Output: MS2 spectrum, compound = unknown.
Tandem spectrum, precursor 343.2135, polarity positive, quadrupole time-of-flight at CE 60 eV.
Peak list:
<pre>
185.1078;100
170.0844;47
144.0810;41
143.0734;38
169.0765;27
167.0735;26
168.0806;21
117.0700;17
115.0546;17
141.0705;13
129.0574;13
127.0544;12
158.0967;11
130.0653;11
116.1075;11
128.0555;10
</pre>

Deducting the [M+H]+ adduct from the precursor gives 343.2135 - 1.0073 = 342.2062 Da.
formula_candidates=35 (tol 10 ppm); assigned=C19H26N4O2; error=+1.9 ppm; rdbe=9
Consistent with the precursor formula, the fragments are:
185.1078 C12H13N2+, loss of C7H14N2O2
170.0844 C11H10N2+, loss of C8H17N2O2
169.0765 C11H9N2+, loss of C8H18N2O2
168.0806 C12H10N+, loss of C7H17N3O2
167.0735 C12H9N+, loss of C7H18N3O2
116.1075 C6H14NO+, loss of C13H13N3O
Annotated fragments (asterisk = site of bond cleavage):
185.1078 *Cc1ccccc1-n1nc(C)cc1C
170.0844 *c1ccccc1-n1nc(C)cc1C
169.0765 *c1ccccc1-n1nc(C)cc1C
116.1075 *N1CCCC(CO)C1
Record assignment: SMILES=Cc1cc(C)n(-c2ccccc2CNC(=O)N2CCCC(CO)C2)n1; formula=C19H26N4O2
